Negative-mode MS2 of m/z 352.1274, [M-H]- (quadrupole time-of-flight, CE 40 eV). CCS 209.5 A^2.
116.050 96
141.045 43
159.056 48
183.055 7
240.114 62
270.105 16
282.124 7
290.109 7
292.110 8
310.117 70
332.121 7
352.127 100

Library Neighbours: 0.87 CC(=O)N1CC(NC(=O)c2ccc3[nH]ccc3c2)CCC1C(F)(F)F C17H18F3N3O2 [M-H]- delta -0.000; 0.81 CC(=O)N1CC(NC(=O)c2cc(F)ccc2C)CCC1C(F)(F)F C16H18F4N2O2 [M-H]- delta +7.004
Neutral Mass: 353.1351
Candidate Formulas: C14H22ClF6N (+0.5 ppm), C17H18F3N3O2 (-1.2 ppm), C8H20F4N7O2P (-1.5 ppm), C10H23F4N5S2 (+4.5 ppm); 64 CHNOPSFCl formulas within 10 ppm
Formula: C17H18F3N3O2
Precursor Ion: C17H17F3N3O2-
Fragments: 332.121 C17H16F2N3O2-, 310.117 C15H15F3N3O-, 292.110 C17H14N3O2-, 270.105 C15H13FN3O-, 240.114 C14H14N3O-, 159.056 C9H7N2O-, 141.045 C9H5N2-, 116.050 C8H6N-
Smiles: CC(=O)N1CC(NC(=O)c2cccc3[nH]ccc23)CCC1C(F)(F)F
Name: N-[1-acetyl-6-(trifluoromethyl)piperidin-3-yl]-1H-indole-4-carboxamide
